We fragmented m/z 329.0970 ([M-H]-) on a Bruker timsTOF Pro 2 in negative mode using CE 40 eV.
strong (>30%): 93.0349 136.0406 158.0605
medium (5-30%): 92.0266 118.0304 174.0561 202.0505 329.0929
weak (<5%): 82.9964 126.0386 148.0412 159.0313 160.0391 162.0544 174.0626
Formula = C17H18N2O3S
Rdbe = 10
Smiles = CN1C(=O)CCC(NC(=O)c2cccc(O)c2)C1c1cccs1
